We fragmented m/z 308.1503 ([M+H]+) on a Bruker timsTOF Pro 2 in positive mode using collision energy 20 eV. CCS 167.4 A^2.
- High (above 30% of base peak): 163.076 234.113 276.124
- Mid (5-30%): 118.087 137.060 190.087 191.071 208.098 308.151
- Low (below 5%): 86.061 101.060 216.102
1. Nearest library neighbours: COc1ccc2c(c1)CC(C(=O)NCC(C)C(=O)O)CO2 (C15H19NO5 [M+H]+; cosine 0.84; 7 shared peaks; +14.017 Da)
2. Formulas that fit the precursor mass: C16H21NO5 (+3.4 ppm), C16H22ClN3O (-6.9 ppm), C11H21F4NO4 (+7.7 ppm), C17H22FNOS (+7.8 ppm), C7H20F3N7OS (+9.1 ppm); 23 CHNOPSFCl formulas within 10 ppm
3. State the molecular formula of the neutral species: C16H21NO5
4. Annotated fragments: 276.124 C15H18NO4+, 234.113 C13H16NO3+, 191.071 C11H11O3+, 163.076 C10H11O2+, 118.087 C5H12NO2+
5. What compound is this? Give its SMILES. C1c2ccc(OC)cc2OCC1C(=O)NC(C)CC(=O)OC
6. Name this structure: methyl 3-[(7-methoxy-3,4-dihydro-2H-1-benzopyran-3-yl)formamido]butanoate
